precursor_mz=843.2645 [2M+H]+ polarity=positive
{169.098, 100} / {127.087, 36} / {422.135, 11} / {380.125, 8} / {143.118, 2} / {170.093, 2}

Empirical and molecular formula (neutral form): C17H22F3N3O4S
Major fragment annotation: 380.125 C15H21F3N3O3S+, 169.098 C8H13N2O2+, 127.087 C6H11N2O+
What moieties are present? amide; sulfone; urea; benzene ring; piperidine; trifluoromethyl
Predicted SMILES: CC(=O)NC1CCN(C(=O)NCc2cc(C(F)(F)F)cc(S(C)(=O)=O)c2)CC1
Instrument: Bruker timsTOF Pro 2
Which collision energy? 60 eV
CCS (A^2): 265.8
